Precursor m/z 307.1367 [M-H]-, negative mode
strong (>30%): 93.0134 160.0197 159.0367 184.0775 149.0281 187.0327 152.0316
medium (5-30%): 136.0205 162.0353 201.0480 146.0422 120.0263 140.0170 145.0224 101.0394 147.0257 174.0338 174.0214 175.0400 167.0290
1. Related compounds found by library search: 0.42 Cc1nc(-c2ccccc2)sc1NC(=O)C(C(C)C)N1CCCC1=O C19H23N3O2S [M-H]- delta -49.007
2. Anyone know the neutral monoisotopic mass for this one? 308.1449
3. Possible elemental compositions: C15H18F2N4O (-2.9 ppm), C10H16N10O2 (-5.8 ppm), C15H23F3OS (+5.9 ppm), C13H26ClN2O2P (+6.3 ppm), C18H22F2S (+9.6 ppm); 30 CHNOPSFCl formulas within 10 ppm
4. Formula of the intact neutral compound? C15H18F2N4O
5. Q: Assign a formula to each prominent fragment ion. 184.0775 C12H10NO-; 152.0316 C8H4F2N-; 93.0134 C6H2F-
6. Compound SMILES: c1c(F)ccc(C(NC(=O)c2cnnn2C)C(C)(C)C)c1F
7. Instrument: Bruker timsTOF Pro 2
8. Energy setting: 60 eV
9. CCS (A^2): 179.8
